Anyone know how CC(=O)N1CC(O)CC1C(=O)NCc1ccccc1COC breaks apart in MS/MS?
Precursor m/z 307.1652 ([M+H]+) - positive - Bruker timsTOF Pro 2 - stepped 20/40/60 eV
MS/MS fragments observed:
DOMINANT: 86.060 [C4H8NO+],128.071 [C6H10NO2+]. INTERMEDIATE: 156.066 [C7H10NO3+],275.139 [C15H19N2O3+],68.050 [C4H6N+],105.070 [C8H9+],120.081 [C8H10N+]. MINOR: 93.072 [C7H9+],91.054 [C7H7+],79.056 [C6H7+],93.068.
